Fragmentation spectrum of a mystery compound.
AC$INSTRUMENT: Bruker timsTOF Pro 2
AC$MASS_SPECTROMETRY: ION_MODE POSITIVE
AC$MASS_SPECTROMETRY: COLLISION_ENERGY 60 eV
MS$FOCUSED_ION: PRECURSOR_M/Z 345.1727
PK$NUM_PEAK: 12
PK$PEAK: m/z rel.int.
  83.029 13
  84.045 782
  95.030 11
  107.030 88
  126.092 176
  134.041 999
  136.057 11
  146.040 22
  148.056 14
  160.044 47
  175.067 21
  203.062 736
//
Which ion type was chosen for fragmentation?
[M+H]+
Q: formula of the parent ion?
C18H22FN4O2+
Which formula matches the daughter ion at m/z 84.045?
C4H6NO+
Identify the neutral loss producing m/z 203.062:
C7H14N2O
Molecular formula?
C18H21FN4O2
Proper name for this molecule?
5-(4-fluorophenyl)-1-methyl-N-[5-oxo-1-(propan-2-yl)pyrrolidin-3-yl]-1H-pyrazole-3-carboxamide
Structure, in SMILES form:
Fc1ccc(-c2cc(C(=O)NC3CC(=O)N(C(C)C)C3)nn2C)cc1
